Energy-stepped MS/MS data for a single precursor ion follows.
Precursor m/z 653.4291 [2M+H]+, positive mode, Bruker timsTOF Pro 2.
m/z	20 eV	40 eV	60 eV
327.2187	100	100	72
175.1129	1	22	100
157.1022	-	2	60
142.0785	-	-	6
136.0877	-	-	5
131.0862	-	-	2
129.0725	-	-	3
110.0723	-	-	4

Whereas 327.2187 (C19H27N4O+) is the most intense fragment under gentle conditions, 175.1129 (C12H15O+) prevails under harsh ones.
FORMULA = C19H26N4O
SMILES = CCC(C)(C)c1ccccc1C(=O)NC(C)c1nnc2n1CCC2
